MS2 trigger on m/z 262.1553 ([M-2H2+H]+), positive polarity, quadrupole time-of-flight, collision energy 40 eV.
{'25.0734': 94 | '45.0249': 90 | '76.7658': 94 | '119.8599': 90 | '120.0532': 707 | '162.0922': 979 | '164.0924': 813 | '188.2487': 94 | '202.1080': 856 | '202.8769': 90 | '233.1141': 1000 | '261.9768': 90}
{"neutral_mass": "265.1790", "formula": "C14H23N3O2", "smiles": "C1CCCC1(OC)c1noc(CC2CCNCC2)n1"}
